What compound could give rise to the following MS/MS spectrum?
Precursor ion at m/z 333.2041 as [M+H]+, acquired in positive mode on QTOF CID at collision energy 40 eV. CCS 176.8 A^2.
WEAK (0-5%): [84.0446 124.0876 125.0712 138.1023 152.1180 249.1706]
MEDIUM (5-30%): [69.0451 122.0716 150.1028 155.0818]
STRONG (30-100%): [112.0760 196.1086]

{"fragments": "196.1086 C9H14N3O2+, 155.0818 C7H11N2O2+, 122.0716 C6H8N3+, 112.0760 C6H10NO+, 69.0451 C3H5N2+", "formula": "C16H24N6O2", "groups": "tertiary amine, morpholine", "smiles": "C1(c2nc(C)no2)C(C)OCCN1Cc1nnc(C2CCC2)n1C"}
